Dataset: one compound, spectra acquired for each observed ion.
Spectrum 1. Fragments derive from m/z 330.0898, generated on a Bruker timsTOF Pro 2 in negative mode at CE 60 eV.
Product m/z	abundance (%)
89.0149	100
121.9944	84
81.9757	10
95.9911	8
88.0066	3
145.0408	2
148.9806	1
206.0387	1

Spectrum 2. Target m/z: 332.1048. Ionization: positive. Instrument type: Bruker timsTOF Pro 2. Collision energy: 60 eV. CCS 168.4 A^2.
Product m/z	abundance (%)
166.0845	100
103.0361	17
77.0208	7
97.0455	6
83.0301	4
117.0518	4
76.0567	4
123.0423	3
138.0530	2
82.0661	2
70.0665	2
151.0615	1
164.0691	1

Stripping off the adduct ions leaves 331.0971 from 330.0898 as [M-H]-, 331.0975 from 332.1048 as [M+H]+.
Determine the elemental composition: C14H16F3N3OS
Annotate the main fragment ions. from the [M-H]- precursor, 121.9944 C5H2N2S-; 95.9911 C4H2NS-
Best-matching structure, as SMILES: N#Cc1ccsc1NC(=O)CCN1CCCC(C(F)(F)F)C1
